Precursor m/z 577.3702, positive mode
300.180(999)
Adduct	[2M+Na]+
Neutral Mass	277.1903
Formula	C14H23N5O
Precursor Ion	C28H46N10NaO2+
Fragments	300.180 C14H23N5NaO+
Instrument	Bruker timsTOF Pro 2
Collision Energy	20 eV
Ccs	228.8
